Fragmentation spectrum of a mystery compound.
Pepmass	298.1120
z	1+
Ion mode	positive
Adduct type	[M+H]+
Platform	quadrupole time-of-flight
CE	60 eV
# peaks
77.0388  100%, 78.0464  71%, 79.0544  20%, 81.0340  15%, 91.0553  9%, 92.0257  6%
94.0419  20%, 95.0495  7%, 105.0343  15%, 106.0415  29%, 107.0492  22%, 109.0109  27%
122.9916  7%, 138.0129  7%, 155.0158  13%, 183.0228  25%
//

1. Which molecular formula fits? C14H19NO4S
2. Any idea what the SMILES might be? CS(=O)(=O)c1ccc(OCC(=O)NC2CCCC2)cc1
